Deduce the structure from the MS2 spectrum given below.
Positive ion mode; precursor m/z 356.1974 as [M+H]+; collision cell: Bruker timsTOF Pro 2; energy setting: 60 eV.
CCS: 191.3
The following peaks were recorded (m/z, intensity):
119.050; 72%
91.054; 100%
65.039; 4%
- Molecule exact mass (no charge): 355.1896
- What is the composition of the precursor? C20H26N3O3+
- Top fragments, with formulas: 119.050 C8H7O+; 91.054 C7H7+; 65.039 C5H5+
- Give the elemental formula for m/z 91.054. C7H7+
- What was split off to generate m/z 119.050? C12H19N3O2
- Neutral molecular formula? C20H25N3O3
- Rings/DBs: 10
- functional_groups: amide; benzene ring; piperidine
- Exam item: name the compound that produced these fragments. 1-(3-methylbenzoyl)-2-[5-(oxan-4-yl)-1,3,4-oxadiazol-2-yl]piperidine
- Proposed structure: Cc1cccc(C(=O)N2CCCCC2c2nnc(C3CCOCC3)o2)c1
